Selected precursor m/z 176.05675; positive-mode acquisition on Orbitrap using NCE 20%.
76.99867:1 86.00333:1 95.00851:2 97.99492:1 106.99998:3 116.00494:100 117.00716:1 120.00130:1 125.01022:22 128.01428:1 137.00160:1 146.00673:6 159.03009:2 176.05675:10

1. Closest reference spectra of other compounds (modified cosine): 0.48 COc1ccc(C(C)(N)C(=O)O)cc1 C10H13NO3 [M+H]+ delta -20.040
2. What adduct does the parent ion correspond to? [M+H]+
3. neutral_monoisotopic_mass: 175.0494
4. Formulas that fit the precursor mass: C7H5N5O (+0.4 ppm), C7H13NS2 (+3.0 ppm)
5. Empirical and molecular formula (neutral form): C7H5N5O
6. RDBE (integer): 8
